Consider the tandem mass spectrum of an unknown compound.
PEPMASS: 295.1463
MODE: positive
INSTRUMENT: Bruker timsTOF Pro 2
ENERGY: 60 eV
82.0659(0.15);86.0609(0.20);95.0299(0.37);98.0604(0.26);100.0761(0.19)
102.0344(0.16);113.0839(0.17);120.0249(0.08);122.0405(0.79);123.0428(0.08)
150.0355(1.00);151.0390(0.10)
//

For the [M+H]+ case the neutral comes to 295.1463 - 1.0073 = 294.1390 Da.
My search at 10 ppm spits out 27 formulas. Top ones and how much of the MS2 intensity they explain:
C15H19FN2O3 +3.6 ppm, 85%
C13H16F2N6 -4.9 ppm, 39%
C10H17F3N6O -8.7 ppm, 30%
C8H16F2N8O2 +8.8 ppm, 30%
Best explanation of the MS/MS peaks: C15H19FN2O3 (+3.6 ppm, RDBE 7).
Can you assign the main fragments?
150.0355 C8H5FNO+, loss of C7H15NO2
122.0405 C7H5FN+, loss of C8H15NO3
113.0839 C6H11NO+, loss of C9H9FNO2
100.0761 C5H10NO+, loss of C10H10FNO2; methylene-morpholinium
98.0604 C5H8NO+, loss of C10H12FNO2
86.0609 C4H8NO+, loss of C11H12FNO2
82.0659 C5H8N+, loss of C10H12FNO3
Fragment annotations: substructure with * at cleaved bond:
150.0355 *Cc1nc2cc(F)ccc2o1
100.0761 *N1CCOC(*)(C)C1
98.0604 *N1CCOC(*)(C)C1
What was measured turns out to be COCC1(C)CN(Cc2nc3cc(F)ccc3o2)CCO1, i.e. C15H19FN2O3.
WARNING: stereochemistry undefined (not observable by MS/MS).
